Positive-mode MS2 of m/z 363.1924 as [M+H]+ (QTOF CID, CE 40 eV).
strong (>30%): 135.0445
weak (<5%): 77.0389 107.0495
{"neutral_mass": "362.1842", "formula": "C19H26N2O5", "precursor_ion": "C19H27N2O5+", "fragments": "135.0445 C8H7O2+, 107.0495 C7H7O+, 77.0389 C6H5+", "diagnostic_ions": "135.0445 = methylenedioxybenzyl or methoxybenzoyl; 77.0389 = phenyl", "groups": "ester; amide; methoxy; benzene ring", "smiles": "C1CCC(NC(=O)COC(=O)CNC(=O)c2ccc(OC)cc2)C(C)C1"}
